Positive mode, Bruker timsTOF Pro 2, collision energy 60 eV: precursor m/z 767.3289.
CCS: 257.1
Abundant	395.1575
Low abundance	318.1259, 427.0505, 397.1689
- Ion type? [2M+Na]+
- Formula: C20H24N2O5
